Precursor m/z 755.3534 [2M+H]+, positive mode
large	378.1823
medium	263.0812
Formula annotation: C22H23N3O3. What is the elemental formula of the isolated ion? C44H47N6O6+. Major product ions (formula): 378.1823 C22H24N3O3+; 263.0812 C16H11N2O2+. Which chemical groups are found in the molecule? amide, alcohol, benzene ring, pyrrolidine, pyrimidine. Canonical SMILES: Cc1nc2ccccc2c(=O)n1-c1ccc(C(=O)N2CC(C)C(CO)C2)cc1. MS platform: Bruker timsTOF Pro 2. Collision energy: 20/40/60 eV combined. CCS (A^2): 279.3.
